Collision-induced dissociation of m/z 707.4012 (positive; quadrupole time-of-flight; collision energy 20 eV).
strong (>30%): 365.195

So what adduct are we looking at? [2M+Na]+. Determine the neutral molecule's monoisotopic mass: 342.2056. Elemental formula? C19H26N4O2. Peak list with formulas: 365.195 C19H26N4NaO2+. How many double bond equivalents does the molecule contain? 9.
